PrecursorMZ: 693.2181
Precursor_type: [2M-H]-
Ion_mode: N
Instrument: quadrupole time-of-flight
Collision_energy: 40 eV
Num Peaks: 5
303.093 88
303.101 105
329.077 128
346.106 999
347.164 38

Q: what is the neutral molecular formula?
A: C17H13N7O2
Q: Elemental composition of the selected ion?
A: C34H25N14O4-
Q: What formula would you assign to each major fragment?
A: 346.106 C17H12N7O2-
